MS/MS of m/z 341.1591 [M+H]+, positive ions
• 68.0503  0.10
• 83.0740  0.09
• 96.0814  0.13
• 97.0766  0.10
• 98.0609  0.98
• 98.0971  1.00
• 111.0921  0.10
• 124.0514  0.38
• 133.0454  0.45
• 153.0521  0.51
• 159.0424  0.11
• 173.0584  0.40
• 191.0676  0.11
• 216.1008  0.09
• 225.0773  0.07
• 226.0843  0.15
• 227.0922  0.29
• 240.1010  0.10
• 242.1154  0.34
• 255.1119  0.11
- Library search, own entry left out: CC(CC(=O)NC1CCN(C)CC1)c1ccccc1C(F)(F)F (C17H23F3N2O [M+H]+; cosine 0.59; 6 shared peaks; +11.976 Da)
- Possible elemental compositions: C12H25ClN4O5 (+1.4 ppm), C16H19F3N4O (+2.1 ppm), C14H24F3N2O2P (-2.7 ppm), C19H18F2N4 (+5.5 ppm); 50 CHNOPSFCl formulas within 10 ppm
- Neutral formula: C16H19F3N4O
- Precursor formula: C16H20F3N4O+
- Key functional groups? amide, benzene ring, trifluoromethyl
- Canonical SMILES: CCN(CCc1ccc(C(F)(F)F)cc1)C(=O)c1nnn(C)c1C
- Instrument: Bruker timsTOF Pro 2
- CE: 40 eV
- Collision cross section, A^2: 171.3
